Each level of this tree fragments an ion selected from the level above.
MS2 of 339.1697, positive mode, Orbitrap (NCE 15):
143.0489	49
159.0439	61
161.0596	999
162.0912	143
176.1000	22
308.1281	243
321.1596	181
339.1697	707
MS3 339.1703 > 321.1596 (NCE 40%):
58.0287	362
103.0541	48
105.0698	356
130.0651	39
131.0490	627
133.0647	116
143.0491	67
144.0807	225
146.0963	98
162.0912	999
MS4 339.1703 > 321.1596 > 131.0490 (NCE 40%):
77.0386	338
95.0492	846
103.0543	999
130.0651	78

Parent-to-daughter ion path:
C20H23N2O3+ -(H2O)-> C20H21N2O2+ -(C11H14N2O)-> C9H7O+
1. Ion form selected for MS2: [M+H]+
2. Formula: C20H22N2O3
3. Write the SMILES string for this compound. O=C(NCCc1cccc(C(=O)NC)c1)c1cccc2c1CCOC2
